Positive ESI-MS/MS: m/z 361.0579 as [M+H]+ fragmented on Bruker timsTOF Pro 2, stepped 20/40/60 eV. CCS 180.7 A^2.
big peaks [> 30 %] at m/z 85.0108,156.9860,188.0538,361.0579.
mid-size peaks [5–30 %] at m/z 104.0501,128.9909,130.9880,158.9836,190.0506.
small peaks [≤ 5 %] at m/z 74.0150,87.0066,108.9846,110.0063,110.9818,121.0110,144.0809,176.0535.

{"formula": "C18H14ClFN2OS", "smiles": "O=C(NCCc1csc(-c2ccccc2)n1)c1cccc(Cl)c1F", "name": "3-chloro-2-fluoro-N-[2-(2-phenyl-1,3-thiazol-4-yl)ethyl]benzamide"}
